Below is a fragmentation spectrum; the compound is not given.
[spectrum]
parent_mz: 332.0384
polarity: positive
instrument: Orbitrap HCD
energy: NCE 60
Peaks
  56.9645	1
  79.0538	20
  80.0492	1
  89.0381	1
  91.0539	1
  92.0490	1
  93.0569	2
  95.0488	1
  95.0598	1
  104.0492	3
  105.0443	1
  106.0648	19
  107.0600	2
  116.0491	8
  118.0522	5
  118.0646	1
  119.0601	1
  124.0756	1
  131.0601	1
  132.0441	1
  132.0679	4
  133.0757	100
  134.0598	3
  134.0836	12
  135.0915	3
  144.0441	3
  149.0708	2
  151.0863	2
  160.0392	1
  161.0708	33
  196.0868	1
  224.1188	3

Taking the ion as [M+H]+, the neutral mass is 332.0384 - 1.0073 = 331.0311 Da.
The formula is C15H14BrN3O (-2.7 ppm, RDBE 10).
Proposed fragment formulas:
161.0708 C9H9N2O+, loss of C6H6BrN
144.0441 C9H6NO+, loss of C6H9BrN2
134.0836 C8H10N2+, loss of C7H5BrNO
133.0757 C8H9N2+, loss of C7H6BrNO
132.0679 C8H8N2+, loss of C7H7BrNO
118.0522 C7H6N2+, loss of C8H9BrNO
116.0491 C8H6N+, loss of C7H9BrN2O
79.0538 C6H7+, loss of C9H8BrN3O
Annotated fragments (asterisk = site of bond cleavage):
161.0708 *C(=O)c1ncnc2c1CCCC2
134.0836 *c1ncnc2c1CCCC2
133.0757 *c1ncnc2c1CCCC2
132.0679 *c1ncnc2c1CCCC2
What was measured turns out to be O=C(Nc1ccccc1Br)c1ncnc2c1CCCC2, i.e. C15H14BrN3O.
